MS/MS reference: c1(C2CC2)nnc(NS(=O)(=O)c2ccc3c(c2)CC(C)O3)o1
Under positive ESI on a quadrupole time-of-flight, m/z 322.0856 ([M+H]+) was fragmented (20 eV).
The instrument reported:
+++, over 30%	197.028 [C9H9O3S+]
++, 5 to 30%	133.066 [C9H9O+] / 149.061 / 322.087 [C14H16N3O4S+]
